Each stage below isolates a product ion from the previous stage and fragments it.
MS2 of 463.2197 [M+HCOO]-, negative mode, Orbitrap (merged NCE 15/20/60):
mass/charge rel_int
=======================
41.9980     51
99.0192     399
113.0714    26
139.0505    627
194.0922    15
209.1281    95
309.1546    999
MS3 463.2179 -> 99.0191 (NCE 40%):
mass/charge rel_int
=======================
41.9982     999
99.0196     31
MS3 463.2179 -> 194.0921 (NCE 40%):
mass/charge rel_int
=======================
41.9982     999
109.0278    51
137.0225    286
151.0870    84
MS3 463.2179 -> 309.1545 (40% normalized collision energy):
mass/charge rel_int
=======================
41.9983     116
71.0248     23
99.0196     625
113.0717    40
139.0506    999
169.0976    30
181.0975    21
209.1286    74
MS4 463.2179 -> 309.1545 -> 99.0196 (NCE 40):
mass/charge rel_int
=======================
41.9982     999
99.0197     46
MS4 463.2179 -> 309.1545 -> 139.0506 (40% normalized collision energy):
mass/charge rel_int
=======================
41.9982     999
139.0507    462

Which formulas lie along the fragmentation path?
C22H31N4O7- -(C19H28N2O5)-> C3H3N2O2-
C22H31N4O7- -(C13H19NO5)-> C9H12N3O2-
Formula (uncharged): C21H30N4O5. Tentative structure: CC(C)CC(NC(=O)C1CCCN1C(=O)OCc1ccccc1)C(=O)NCC(N)=O. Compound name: Z-Pro-leu-gly-NH2.
